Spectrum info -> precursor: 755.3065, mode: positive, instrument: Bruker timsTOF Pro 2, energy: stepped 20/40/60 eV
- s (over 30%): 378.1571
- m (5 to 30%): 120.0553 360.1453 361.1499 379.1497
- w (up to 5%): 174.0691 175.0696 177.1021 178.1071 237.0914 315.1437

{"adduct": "[2M+H]+", "neutral_mass": "377.1488", "formula": "C20H19N5O3", "fragments": "378.1571 C20H20N5O3+; 360.1453 C20H18N5O2+; 120.0553 C6H6N3+", "smiles": "O=C(CCc1nc(-c2ccccn2)no1)Nc1ccc2c(c1)CCCC(=O)N2"}
